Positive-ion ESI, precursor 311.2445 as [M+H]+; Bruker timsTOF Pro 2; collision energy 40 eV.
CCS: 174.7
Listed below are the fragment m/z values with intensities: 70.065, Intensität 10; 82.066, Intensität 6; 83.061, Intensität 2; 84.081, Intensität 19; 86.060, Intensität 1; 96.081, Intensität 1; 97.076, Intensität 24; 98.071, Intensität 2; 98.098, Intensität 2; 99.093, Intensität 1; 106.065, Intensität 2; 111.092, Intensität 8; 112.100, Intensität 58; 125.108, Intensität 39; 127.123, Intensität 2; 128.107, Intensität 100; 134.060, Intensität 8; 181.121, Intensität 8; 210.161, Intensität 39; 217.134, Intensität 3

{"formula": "C16H30N4O2", "smiles": "CC1COCCN1CCN1CCN(CC(=O)NC2CC2)CC1", "name": "N-cyclopropyl-2-{4-[2-(3-methylmorpholin-4-yl)ethyl]piperazin-1-yl}acetamide"}
